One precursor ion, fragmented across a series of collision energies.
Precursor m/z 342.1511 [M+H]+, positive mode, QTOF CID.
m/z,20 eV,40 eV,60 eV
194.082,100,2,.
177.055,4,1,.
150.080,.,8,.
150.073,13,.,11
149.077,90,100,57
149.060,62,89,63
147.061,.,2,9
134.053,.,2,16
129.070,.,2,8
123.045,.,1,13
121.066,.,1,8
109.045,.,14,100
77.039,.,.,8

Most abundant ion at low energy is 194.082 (C10H12NO3+); at high energy it is 109.045 (C7H6F+).
Q: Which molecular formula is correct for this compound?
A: C20H20FNO3
Q: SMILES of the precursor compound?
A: O=C(Cc1ccc2c(c1)OCCO2)NC1CCCc2cc(F)ccc21
